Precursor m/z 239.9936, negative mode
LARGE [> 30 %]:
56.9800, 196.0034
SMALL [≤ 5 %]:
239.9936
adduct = [M-H]-
candidate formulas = C10H5F2NO2S (-0.1 ppm), C7H4ClN5O3 (+2.5 ppm), C5H6ClF2N5S (+3.4 ppm); 9 CHNOPSFCl formulas within 5 ppm
formula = C10H5F2NO2S
smiles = O=C(O)c1cnc(-c2ccc(F)c(F)c2)s1
instrument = Orbitrap ID-X
collision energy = 20% (normalized)
